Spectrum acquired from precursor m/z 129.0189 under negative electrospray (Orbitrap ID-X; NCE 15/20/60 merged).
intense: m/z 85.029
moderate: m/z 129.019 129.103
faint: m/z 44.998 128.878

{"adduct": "[M-H]-", "formula": "C5H6O4", "np_class": "Fatty acids; Fatty Acids and Conjugates", "name": "Itaconic acid", "smiles": "C=C(CC(=O)O)C(=O)O", "reported_from": "Vicia faba, Ustilago cynodontis, among others"}
